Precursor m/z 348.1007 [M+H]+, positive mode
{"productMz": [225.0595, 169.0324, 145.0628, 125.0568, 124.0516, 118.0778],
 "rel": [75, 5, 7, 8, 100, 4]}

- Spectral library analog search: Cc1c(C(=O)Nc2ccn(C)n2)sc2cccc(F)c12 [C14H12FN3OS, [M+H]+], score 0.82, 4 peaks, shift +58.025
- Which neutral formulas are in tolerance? C16H17N3O4S (-1.6 ppm), C13H27Cl2NOS2 (+6.7 ppm), C12H18F4NO4P (+7.1 ppm), C13H16ClF2N5O2 (-7.6 ppm); 88 CHNOPSFCl formulas within 10 ppm
- what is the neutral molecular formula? C16H17N3O4S
- Assign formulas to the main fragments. 225.0595 C11H13O3S+, 169.0324 C8H9O2S+, 145.0628 C10H9O+, 124.0516 C5H6N3O+, 118.0778 C9H10+
- What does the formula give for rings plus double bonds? 10
- Connectivity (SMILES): CS(=O)(=O)c1ccc(C2(NC(=O)c3cccnn3)CCOC2)cc1
- MS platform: Bruker timsTOF Pro 2
- Energy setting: 20 eV
- Collision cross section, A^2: 243.9
